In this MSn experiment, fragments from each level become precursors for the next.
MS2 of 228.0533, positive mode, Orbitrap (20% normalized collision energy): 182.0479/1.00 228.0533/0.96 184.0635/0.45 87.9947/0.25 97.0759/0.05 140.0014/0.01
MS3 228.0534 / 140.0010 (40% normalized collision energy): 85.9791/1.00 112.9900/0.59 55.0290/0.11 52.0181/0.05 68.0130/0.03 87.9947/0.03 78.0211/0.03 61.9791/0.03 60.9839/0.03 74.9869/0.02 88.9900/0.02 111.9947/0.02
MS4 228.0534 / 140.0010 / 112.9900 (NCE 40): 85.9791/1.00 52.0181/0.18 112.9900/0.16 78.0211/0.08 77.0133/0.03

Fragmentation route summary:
C9H11ClN3O2+, minus C4H8O2 gives C5H3ClN3+, minus CHN gives C4H2ClN2+
What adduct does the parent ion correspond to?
[M+H]+
What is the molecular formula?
C9H10ClN3O2
What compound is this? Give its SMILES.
OC(=O)c1nc(N2CCCC2)ncc1Cl
